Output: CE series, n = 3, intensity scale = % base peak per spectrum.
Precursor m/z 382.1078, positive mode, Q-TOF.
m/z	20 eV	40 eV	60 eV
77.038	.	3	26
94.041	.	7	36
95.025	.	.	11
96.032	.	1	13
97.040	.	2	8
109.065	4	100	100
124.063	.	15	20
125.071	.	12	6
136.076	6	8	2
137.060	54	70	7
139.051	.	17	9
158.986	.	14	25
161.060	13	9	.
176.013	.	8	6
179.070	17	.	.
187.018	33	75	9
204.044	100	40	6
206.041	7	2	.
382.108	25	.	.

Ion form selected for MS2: [M+H]+
Main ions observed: 179.070 C10H11O3+; 161.060 C10H9O2+; 158.986 C4H3N2O3S+; 137.060 C8H9O2+; 125.071 C6H9N2O+; 124.063 C6H8N2O+; 109.065 C7H9O+; 96.032 C4H4N2O+
Molecular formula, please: C16H19N3O6S
Which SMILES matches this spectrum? COc1cccc(C(CC(=O)O)NS(=O)(=O)c2cnn3c2OCCC3)c1
